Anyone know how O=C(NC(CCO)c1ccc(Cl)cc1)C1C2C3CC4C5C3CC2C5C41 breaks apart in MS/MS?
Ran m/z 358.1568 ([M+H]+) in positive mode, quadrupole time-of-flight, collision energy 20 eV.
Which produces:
strong (>30%): 190.1233 [C12H16NO+] 358.1571 [C21H25ClNO2+]
medium (5-30%): 125.0157 [C7H6Cl+] 139.0312 [C8H8Cl+] 145.1016 [C11H13+] 151.0315 [C9H8Cl+] 169.0421 [C9H10ClO+] 173.0969 [C12H13O+]
weak (<5%): 186.0682 [C9H13ClNO+]
